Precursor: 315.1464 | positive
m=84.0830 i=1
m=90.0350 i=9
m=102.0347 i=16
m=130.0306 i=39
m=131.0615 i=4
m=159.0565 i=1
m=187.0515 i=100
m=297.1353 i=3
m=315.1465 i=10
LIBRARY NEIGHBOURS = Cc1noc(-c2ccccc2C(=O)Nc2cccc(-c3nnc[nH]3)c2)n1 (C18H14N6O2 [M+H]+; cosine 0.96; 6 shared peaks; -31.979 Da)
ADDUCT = [M+H]+
FORMULA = C16H18N4O3
FRAGMENTS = 187.0515 C10H7N2O2+, 131.0615 C8H7N2+, 130.0306 C8H4NO+, 102.0347 C7H4N+, 90.0350 C6H4N+
NAME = 2-(3-methyl-1,2,4-oxadiazol-5-yl)-N-(2-oxoazepan-3-yl)benzamide
SMILES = Cc1noc(-c2ccccc2C(=O)NC2CCCCNC2=O)n1
INSTRUMENT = Bruker timsTOF Pro 2
COLLISION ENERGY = 20/40/60 eV combined
